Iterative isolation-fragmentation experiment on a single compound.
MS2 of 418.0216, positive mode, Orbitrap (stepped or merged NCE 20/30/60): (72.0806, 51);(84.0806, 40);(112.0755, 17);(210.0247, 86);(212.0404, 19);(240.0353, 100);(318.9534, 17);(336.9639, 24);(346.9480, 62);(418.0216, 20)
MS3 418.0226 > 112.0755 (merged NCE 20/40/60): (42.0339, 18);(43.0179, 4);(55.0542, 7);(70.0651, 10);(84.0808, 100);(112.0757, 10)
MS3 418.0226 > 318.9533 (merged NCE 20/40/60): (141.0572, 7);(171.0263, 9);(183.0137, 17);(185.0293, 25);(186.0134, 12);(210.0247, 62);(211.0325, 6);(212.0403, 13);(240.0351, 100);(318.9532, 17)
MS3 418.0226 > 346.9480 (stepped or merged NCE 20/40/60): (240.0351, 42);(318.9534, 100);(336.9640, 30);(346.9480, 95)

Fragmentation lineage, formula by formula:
C18H17BrN3O2S+ -(C12H7BrN2OS)-> C6H10NO+
C18H17BrN3O2S+ -(C5H9NO)-> C13H8BrN2OS+
C18H17BrN3O2S+ -(C4H9N)-> C14H8BrN2O2S+
- Adduct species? [M+H]+
- From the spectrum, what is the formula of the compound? C18H16BrN3O2S
- Connectivity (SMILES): O=C(Cn1cnc2scc(-c3ccc(Br)cc3)c2c1=O)N1CCCC1
